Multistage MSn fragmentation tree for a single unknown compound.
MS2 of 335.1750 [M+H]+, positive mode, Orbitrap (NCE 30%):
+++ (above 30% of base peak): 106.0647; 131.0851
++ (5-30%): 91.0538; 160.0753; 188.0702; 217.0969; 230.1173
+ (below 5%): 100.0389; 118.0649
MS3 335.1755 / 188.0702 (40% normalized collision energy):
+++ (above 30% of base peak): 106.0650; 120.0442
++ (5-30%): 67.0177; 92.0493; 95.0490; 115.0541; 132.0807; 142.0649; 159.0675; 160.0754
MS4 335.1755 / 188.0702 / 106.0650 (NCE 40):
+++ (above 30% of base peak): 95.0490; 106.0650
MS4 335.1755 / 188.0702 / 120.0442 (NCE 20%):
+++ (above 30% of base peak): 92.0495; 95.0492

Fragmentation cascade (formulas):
C21H23N2O2+, minus C10H13N gives C11H10NO2+, minus C4H2O2 gives C7H8N+
C21H23N2O2+, minus C10H13N gives C11H10NO2+, minus C4H4O gives C7H6NO+
Formula	C21H22N2O2
Smiles	O=C(NCC1CC1c1ccccc1)C1CC(=O)N(c2ccccc2)C1
